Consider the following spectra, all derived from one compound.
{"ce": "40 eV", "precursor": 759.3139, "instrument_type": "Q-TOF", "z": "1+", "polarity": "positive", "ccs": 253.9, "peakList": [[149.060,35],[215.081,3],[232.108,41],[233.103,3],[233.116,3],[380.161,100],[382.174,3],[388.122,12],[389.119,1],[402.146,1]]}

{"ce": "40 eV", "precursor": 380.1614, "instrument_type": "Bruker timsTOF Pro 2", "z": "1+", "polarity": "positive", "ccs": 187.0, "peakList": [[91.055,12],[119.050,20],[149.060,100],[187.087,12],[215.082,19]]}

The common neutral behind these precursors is 379.1533 from 759.3139 as [2M+H]+, 379.1541 from 380.1614 as [M+H]+.
Q: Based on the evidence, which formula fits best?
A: C21H21N3O4
Q: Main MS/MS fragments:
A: from the [M+H]+ precursor, 215.082 C12H11N2O2+, 187.087 C11H11N2O+, 149.060 C9H9O2+, 119.050 C8H7O+, 91.055 C7H7+
Q: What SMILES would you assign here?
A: O=c1[nH]c(CCCC(=O)NC(C)c2ccc3c(c2)OCO3)nc2ccccc12
